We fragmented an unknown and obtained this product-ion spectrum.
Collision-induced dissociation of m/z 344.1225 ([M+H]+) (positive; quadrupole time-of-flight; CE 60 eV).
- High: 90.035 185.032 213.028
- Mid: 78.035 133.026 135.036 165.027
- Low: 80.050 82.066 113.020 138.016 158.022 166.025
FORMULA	C15H16F3N3O3
SMILES	COC1CC(CO)N(C(=O)c2nc(C(F)(F)F)n3ccccc23)C1
NAME	[(2S,4S)-4-methoxy-1-[3-(trifluoromethyl)imidazo[1,5-a]pyridine-1-carbonyl]pyrrolidin-2-yl]methanol
